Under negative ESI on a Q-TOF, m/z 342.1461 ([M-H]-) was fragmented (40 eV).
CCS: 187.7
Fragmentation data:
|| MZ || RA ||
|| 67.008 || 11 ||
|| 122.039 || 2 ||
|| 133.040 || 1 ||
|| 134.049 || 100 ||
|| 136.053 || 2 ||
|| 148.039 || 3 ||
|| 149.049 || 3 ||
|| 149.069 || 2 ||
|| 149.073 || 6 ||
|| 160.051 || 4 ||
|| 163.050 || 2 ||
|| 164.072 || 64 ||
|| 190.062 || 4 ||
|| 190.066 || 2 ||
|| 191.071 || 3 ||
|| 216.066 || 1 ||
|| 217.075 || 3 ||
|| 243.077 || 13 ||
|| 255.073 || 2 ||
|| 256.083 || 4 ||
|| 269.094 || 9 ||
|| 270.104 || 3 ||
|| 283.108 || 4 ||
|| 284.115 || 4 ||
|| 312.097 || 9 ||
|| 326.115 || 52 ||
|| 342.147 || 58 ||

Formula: C18H21N3O4
Smiles: C1CC1c1nc(C(=O)N(C)Cc2cc(OC)cc(OC)c2)cc(=O)[nH]1
